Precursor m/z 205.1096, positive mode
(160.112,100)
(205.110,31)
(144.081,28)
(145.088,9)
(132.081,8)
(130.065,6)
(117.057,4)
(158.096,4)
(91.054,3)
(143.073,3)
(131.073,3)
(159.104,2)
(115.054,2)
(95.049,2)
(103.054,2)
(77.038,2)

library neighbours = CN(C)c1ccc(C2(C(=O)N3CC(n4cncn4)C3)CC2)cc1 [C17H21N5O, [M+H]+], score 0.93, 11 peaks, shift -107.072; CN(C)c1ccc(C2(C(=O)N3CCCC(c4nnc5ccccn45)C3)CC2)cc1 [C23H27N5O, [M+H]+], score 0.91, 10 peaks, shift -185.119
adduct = [M]+
formula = C12H15NO2
precursor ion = C12H15NO2+
fragments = 160.112 C11H14N+, 158.096 C11H12N+, 145.088 C10H11N+, 144.081 C10H10N+, 132.081 C9H10N+, 130.065 C9H8N+, 117.057 C8H7N+
neutral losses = C2H4O2 (acetic acid) to 145.088
diagnostic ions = 91.054 = benzyl/tropylium
groups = carboxylic acid; aniline nitrogen; benzene ring
smiles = CN1CCCc2cc(CC(=O)O)ccc21
instrument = Orbitrap ID-X, MSn scans merged into one pseudo-MS2
collision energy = stepped or merged NCE 20/30/40/60
